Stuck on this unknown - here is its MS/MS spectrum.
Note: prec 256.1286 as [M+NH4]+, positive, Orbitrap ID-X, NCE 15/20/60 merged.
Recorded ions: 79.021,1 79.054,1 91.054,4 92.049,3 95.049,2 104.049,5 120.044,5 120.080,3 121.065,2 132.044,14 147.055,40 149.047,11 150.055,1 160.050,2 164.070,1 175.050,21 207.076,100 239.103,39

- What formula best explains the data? C11H14N2O4
- Structure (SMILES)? COC(=O)Nc1cc(NC(=O)OC)ccc1C
- Putative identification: Obtucarbamate A
